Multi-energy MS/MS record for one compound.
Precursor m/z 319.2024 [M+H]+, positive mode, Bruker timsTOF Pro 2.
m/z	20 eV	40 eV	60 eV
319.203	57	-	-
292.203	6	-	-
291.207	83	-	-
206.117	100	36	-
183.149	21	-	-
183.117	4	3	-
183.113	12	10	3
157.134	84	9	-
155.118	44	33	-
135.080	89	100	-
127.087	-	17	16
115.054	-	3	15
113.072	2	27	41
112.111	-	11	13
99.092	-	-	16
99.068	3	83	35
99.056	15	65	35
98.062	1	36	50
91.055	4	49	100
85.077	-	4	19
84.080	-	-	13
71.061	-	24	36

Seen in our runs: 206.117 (C12H16NO2+) tops the low-energy scan, 91.055 (C7H7+) tops the high-energy scan.
- What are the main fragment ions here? 291.207 C17H27N2O2+; 206.117 C12H16NO2+; 183.149 C10H19N2O+; 183.113 C9H15N2O2+; 157.134 C8H17N2O+; 155.118 C8H15N2O+; 135.080 C9H11O+; 127.087 C6H11N2O+
- Which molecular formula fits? C18H26N2O3
- Enter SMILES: CCCCC1C(=O)NCCN1C(=O)C(C)Oc1cccc(C)c1
